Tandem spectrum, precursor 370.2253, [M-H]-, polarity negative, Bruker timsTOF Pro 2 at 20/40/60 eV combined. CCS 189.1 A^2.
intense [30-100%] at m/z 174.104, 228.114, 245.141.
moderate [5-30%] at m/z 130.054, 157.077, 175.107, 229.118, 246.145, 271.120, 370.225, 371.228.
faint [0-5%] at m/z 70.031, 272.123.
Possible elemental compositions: C20H29N5O2 (+1.2 ppm), C14H35Cl2N7 (-1.4 ppm), C16H35ClFN3O3 (-6.8 ppm); 30 CHNOPSFCl formulas within 10 ppm
Composition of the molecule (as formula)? C20H29N5O2
What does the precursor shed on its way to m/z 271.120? C6H13N
Molecular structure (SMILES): O=C(CCNC(=O)NC1CCCCC1)NCCCc1nc2ccccc2[nH]1
Q: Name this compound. N-[3-(1H-1,3-benzodiazol-2-yl)propyl]-3-[(cyclohexylcarbamoyl)amino]propanamide
